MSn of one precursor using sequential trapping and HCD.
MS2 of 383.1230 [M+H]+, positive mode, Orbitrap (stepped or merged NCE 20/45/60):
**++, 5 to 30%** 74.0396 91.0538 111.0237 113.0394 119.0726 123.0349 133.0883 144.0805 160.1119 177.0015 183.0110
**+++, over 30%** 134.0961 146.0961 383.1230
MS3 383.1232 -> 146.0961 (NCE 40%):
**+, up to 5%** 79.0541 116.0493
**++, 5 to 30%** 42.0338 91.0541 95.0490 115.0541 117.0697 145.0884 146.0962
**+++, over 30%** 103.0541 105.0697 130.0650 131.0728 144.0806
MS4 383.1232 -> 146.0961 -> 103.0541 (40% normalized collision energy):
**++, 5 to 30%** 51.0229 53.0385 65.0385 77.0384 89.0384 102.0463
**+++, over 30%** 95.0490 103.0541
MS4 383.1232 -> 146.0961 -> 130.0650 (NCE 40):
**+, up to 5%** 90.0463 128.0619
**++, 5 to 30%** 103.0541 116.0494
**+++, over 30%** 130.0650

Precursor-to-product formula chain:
C18H21F2N2O3S+ -(C8H9F2NO3S)-> C10H12N+ -(C2H5N)-> C8H7+
C18H21F2N2O3S+ -(C8H9F2NO3S)-> C10H12N+ -(CH4)-> C9H8N+
Formula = C18H20F2N2O3S
Smiles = CN1CCN(S(=O)(=O)c2ccccc2OC(F)F)C(c2ccccc2)C1
